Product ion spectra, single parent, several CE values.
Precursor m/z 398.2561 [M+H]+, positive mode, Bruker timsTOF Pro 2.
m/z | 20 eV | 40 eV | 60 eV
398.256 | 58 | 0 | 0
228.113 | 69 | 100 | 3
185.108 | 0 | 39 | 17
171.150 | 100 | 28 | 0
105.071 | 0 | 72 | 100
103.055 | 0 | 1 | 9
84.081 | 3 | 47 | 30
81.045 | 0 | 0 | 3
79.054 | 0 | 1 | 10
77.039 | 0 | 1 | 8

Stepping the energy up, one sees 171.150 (C9H19N2O+) lose its lead to 105.071 (C8H9+).
FRAGMENTS	228.113 C13H14N3O+; 185.108 C12H13N2+; 171.150 C9H19N2O+; 105.071 C8H9+; 84.081 C5H10N+
FORMULA	C22H31N5O2
SMILES	O=C(NCc1nccn1CCc1ccccc1)N1CCCC1CN1CCOCC1
